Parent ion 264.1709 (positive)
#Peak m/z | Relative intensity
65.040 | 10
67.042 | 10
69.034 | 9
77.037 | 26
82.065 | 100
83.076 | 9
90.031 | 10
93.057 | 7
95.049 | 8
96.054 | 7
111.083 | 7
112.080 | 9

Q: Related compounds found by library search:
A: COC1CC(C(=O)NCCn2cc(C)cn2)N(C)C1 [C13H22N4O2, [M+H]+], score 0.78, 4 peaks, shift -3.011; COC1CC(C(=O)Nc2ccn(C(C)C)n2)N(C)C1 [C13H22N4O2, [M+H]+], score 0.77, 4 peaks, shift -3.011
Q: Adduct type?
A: [M+H]+
Q: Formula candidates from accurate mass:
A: C14H21N3O2 (+0.9 ppm), C7H21N9S (-1.7 ppm), C11H22FN3O3 (-3.4 ppm), C12H26NO3P (-5.3 ppm), C13H26ClNO2 (-6.0 ppm); 7 CHNOPSFCl formulas within 10 ppm
Q: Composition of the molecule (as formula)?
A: C14H21N3O2
Q: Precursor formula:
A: C14H22N3O2+
Q: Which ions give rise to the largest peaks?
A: 82.065 C5H8N+; 77.037 C6H5+; 69.034 C4H5O+; 67.042 C4H5N+; 65.040 C5H5+
Q: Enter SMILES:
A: CCCC1(C(=O)N(C)Cc2noc(C3CC3)n2)CC1
Q: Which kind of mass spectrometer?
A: Bruker timsTOF Pro 2
Q: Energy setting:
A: 60 eV
Q: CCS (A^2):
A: 161.3
